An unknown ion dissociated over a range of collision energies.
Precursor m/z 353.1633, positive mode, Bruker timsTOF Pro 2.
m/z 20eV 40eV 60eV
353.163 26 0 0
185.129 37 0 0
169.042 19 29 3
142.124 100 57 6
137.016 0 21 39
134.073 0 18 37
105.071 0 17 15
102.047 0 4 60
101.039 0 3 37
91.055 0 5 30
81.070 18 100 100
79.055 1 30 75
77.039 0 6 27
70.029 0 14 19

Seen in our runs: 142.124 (C8H16NO+) tops the low-energy scan, 81.070 (C6H9+) tops the high-energy scan.
Question: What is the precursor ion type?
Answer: [M+H]+
Question: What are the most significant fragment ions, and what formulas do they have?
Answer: 185.129 C9H17N2O2+, 169.042 C9H10ClO+, 142.124 C8H16NO+, 137.016 C8H6Cl+, 105.071 C8H9+, 102.047 C8H6+, 101.039 C8H5+, 91.055 C7H7+
Question: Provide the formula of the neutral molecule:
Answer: C18H25ClN2O3
Question: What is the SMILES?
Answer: COCC(NC(=O)N1CCOCC2(CCC2)C1)c1ccc(Cl)cc1
Question: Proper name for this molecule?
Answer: N-[1-(4-chlorophenyl)-2-methoxyethyl]-6-oxa-9-azaspiro[3.6]decane-9-carboxamide
